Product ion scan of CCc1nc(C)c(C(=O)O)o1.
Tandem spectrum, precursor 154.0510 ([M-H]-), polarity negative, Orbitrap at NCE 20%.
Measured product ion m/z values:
+++ [30-100%]: [110.061 [C6H8NO-]]
++ [5-30%]: [55.018 / 69.034 / 154.050 [C7H8NO3-]]
